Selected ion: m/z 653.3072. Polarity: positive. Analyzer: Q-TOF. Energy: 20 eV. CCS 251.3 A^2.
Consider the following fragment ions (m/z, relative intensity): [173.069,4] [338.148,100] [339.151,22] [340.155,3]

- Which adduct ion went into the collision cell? [2M+Na]+
- Exact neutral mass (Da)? 315.1583
- What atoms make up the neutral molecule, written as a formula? C17H21N3O3
- Precursor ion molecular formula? C34H42N6NaO6+
- Note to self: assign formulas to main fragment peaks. 338.148 C17H21N3NaO3+; 173.069 C8H10N2NaO+
- Compound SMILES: COC(=O)c1ccc(C)c(NCc2ccc(C(=O)N(C)C)[nH]2)c1
- Identify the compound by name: methyl 3-({[5-(dimethylcarbamoyl)-1H-pyrrol-2-yl]methyl}amino)-4-methylbenzoate
